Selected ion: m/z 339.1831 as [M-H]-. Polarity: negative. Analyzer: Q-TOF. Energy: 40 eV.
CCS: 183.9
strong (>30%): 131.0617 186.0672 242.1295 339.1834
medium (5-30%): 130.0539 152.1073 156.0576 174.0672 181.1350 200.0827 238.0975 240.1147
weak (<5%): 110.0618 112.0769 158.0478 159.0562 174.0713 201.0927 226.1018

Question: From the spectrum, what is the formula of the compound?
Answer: C19H24N4O2
Question: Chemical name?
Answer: N-(cyclopropylmethyl)-1-(3-methyl-1H-indazole-5-carbonyl)piperidine-3-carboxamide
Question: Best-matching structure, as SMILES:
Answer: Cc1n[nH]c2ccc(C(=O)N3CCCC(C(=O)NCC4CC4)C3)cc12
